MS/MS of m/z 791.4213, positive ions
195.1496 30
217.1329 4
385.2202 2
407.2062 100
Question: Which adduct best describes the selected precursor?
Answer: [2M+Na]+
Question: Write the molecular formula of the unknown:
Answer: C21H28N4O3
Question: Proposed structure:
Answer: COc1cc(-c2noc(CN3CCC(C(=O)N4CCCC4)CC3)n2)ccc1C
Question: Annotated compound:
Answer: 1-{[3-(3-methoxy-4-methylphenyl)-1,2,4-oxadiazol-5-yl]methyl}-4-(pyrrolidine-1-carbonyl)piperidine
Question: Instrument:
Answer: Bruker timsTOF Pro 2
Question: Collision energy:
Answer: 20/40/60 eV combined
Question: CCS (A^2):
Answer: 271.7
